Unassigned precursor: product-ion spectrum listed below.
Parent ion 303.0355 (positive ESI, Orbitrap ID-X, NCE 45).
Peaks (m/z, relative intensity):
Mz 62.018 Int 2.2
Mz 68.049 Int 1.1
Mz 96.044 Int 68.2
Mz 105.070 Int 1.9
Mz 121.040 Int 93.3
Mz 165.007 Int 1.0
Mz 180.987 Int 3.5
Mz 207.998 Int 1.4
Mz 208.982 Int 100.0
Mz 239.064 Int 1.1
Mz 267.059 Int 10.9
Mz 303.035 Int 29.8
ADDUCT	[M+H]+
FRAGMENTS	267.059 C15H11N2OS+, 208.982 C10H6ClOS+, 121.040 C6H5N2O+
FORMULA	C15H11ClN2OS
SMILES	Cc1ccc2c(Cl)c(C(=O)Nc3cccnc3)sc2c1
